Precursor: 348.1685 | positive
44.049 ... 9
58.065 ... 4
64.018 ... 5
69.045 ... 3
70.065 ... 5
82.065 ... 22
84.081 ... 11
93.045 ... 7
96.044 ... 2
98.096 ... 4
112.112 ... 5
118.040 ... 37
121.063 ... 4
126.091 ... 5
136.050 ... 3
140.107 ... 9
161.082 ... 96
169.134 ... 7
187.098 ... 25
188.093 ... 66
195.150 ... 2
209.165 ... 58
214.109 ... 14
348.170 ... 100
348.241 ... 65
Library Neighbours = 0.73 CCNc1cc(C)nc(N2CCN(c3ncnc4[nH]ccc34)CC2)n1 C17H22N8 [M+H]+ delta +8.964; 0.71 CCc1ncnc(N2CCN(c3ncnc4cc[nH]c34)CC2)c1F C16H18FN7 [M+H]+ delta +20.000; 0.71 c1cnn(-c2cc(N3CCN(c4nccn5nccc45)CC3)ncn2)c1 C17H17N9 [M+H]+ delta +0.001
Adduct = [M+H]+
Formula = C17H17N9
Smiles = c1cnn(-c2cc(N3CCN(c4ncnc5[nH]ccc45)CC3)ncn2)c1
Instrument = Orbitrap ID-X, MSn scans merged into one pseudo-MS2
Collision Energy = NCE 20/40/45/60 merged
